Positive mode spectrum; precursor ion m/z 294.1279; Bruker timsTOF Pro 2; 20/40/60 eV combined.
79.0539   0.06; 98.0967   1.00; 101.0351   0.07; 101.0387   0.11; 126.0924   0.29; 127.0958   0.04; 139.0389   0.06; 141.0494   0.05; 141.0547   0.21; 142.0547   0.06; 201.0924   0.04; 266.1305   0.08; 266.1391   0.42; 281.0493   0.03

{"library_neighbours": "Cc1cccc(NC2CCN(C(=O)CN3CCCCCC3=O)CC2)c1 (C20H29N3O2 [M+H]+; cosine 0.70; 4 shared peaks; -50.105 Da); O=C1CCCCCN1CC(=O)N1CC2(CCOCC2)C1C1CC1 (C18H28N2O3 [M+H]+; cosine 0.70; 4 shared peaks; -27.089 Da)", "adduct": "[M+NH4]+", "neutral_mass": "276.0932", "formula": "C14H16N2O2S", "precursor_ion": "C14H20N3O2S+", "smiles": "O=C(NC1CC12CCOCC2)c1cc2sccc2[nH]1"}
